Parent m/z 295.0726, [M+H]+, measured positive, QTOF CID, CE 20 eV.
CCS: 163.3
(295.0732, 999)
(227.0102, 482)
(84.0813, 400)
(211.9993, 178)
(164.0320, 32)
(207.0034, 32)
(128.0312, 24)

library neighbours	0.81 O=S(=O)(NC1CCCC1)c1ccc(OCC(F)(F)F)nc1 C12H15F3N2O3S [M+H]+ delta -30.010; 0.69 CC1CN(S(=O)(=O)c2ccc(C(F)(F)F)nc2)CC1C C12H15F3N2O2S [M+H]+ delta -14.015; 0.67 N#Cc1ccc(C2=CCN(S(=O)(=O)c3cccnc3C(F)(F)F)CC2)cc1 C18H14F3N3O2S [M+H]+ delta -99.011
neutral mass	294.0650
formula	C11H13F3N2O2S
smiles	CC1CC(NS(=O)(=O)c2ccc(C(F)(F)F)nc2)C1
